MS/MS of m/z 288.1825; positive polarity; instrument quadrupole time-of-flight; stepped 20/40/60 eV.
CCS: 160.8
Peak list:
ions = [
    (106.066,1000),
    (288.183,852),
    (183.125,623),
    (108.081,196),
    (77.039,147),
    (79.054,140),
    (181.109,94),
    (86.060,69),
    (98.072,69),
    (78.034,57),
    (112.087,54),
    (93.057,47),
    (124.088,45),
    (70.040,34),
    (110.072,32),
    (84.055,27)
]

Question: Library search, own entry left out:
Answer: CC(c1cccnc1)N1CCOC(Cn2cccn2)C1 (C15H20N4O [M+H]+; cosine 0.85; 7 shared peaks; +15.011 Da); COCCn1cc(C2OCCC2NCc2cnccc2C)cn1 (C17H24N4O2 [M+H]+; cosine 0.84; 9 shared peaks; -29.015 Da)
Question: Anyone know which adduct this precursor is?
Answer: [M+H]+
Question: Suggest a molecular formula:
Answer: C15H21N5O
Question: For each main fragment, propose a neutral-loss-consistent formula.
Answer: 183.125 C8H15N4O+, 181.109 C8H13N4O+, 108.081 C7H10N+, 106.066 C7H8N+, 98.072 C4H8N3+, 86.060 C4H8NO+, 78.034 C5H4N+, 77.039 C6H5+
Question: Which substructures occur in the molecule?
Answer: tertiary amine, pyridine, morpholine
Question: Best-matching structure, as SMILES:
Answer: c1cnc(C)c(CN2CCOC(c3nncn3CC)C2)c1
Question: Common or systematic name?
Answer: 2-(4-ethyl-4H-1,2,4-triazol-3-yl)-4-[(2-methylpyridin-3-yl)methyl]morpholine
